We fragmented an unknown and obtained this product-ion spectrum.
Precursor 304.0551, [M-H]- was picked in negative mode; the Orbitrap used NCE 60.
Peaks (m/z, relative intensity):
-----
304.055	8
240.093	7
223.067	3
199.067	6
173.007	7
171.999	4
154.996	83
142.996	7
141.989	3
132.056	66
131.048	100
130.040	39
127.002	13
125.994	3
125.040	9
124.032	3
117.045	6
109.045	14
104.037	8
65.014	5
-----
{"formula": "C14H12FN3O2S", "smiles": "Cc1cc(F)ccc1S(=O)(=O)Nc1ccn2nccc2c1"}
